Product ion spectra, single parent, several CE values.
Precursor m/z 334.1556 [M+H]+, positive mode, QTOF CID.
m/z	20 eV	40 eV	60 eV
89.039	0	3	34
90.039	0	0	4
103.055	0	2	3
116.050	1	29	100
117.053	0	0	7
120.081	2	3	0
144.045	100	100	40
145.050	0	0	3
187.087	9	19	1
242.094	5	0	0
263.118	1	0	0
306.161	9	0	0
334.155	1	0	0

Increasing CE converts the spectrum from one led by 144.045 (C9H6NO+) to one led by 116.050 (C8H6N+).
Q: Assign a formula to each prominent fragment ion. 187.087 C11H11N2O+; 144.045 C9H6NO+; 116.050 C8H6N+; 89.039 C7H5+. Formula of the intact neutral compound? C20H19N3O2. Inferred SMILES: Cc1ccccc1C1C(=O)NCCN1C(=O)c1cccc(CC#N)c1.
